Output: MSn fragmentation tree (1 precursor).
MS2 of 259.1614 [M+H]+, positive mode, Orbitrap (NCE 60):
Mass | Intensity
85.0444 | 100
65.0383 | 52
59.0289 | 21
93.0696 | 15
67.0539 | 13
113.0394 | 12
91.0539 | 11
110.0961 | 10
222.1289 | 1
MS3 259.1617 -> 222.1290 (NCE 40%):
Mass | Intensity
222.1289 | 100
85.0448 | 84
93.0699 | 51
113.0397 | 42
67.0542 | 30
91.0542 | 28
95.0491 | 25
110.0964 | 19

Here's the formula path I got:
C13H21F2N2O+ -(FH4N)-> C13H17FNO+
1. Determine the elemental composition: C13H20F2N2O
2. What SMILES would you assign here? CC(F)(F)C1(C(=O)N2CC3CCCC3(N)C2)CC1
